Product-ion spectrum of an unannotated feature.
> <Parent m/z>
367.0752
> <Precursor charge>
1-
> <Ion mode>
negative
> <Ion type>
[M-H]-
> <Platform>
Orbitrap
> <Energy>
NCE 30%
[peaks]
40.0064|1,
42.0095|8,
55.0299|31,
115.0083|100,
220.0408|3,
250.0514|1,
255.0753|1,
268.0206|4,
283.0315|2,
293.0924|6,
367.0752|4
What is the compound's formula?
C14H17ClN6O2S
List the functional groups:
amide; aniline nitrogen; thioether; benzene ring; morpholine; aryl chloride
Identified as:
N-[5-chloro-2-(morpholin-4-yl)phenyl]-2-[(1-methyl-1H-tetrazol-5-yl)sulfanyl]acetamide
Give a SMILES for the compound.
c1(NC(=O)CSc2nnnn2C)cc(Cl)ccc1N1CCOCC1
